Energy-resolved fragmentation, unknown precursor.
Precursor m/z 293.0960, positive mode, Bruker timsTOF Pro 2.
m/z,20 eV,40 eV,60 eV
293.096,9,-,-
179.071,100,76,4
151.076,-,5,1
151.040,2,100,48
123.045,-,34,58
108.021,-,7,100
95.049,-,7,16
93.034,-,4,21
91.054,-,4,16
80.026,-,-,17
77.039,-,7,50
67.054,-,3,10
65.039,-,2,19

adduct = [M+H]+
formula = C14H16N2O3S
smiles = CCOc1cc(C(=O)Nc2nc(C)cs2)ccc1OC
name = 3-ethoxy-4-methoxy-N-(4-methyl-1,3-thiazol-2-yl)benzamide
